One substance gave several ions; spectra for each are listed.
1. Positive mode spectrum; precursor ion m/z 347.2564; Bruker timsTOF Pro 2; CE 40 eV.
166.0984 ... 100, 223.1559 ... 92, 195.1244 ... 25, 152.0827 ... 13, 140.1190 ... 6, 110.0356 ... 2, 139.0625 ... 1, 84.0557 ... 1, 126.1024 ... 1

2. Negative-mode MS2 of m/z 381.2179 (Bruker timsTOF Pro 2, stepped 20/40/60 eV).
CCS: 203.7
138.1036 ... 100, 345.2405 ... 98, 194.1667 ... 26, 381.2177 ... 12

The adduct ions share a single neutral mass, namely 346.2491 from 347.2564 as [M+H]+; 346.2485 from 381.2179 as [M+Cl]-.
formula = C18H30N6O
fragments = from the [M+H]+ precursor, 223.1559 C11H19N4O+; 195.1244 C9H15N4O+; 166.0984 C8H12N3O+; 152.0827 C7H10N3O+; 140.1190 C7H14N3+
smiles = c1cn(CCCNC(=O)Nc2cc(C(C)(C)C)nn2C(C)(C)C)cn1
